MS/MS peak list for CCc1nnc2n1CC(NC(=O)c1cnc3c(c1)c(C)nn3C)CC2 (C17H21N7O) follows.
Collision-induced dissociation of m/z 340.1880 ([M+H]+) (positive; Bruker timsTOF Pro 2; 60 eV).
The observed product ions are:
78.0341; 16
105.0450; 14
111.0793; 16
119.0606; 27
124.0873; 11
146.0717; 100
150.1028; 22
174.0668; 71
